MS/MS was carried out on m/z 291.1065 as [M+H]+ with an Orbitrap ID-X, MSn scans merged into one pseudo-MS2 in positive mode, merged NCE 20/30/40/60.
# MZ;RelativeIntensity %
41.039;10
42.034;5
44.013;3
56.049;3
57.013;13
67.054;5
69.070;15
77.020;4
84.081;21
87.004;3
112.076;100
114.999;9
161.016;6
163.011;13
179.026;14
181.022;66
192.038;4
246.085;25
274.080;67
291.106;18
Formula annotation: C11H13F3N4O2
Calculate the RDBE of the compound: 6
SMILES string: NC(=O)C1CCCN(C(=O)c2cc(C(F)(F)F)[nH]n2)C1
